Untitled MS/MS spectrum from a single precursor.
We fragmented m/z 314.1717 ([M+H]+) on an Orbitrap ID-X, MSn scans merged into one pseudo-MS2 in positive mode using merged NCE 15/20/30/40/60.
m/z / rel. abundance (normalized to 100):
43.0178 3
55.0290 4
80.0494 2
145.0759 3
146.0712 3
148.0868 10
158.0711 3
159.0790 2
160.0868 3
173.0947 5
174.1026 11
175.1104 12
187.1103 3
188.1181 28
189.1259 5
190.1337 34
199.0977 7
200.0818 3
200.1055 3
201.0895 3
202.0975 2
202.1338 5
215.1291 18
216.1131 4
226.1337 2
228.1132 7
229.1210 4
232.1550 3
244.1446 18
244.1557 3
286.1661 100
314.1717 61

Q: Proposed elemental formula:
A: C15H19N7O
Q: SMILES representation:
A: n1cn(CCC(=O)Nc2ccc3c(c2)nc(C(C)C)n3C)nn1
